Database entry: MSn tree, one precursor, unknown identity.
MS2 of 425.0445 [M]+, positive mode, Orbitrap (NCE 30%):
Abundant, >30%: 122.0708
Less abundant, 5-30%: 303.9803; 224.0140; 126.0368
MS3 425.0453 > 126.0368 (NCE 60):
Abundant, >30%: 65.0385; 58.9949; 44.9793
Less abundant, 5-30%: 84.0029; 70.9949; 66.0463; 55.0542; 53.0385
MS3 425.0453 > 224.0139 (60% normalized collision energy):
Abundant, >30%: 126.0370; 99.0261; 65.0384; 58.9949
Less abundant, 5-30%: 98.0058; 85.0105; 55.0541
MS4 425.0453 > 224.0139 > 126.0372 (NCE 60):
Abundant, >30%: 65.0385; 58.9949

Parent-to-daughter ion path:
C12H19N4O7P2S+ -(C6H11N3O7P2)-> C6H8NS+
1. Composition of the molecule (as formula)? C12H19N4O7P2S+
2. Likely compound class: Organoheterocyclic compounds > Diazines > Pyrimidines and pyrimidine derivatives
3. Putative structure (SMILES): Cc1ncc(C[n+]2csc(CCOP(=O)(O)OP(=O)(O)O)c2C)c(N)n1
4. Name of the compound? thiamine diphosphate
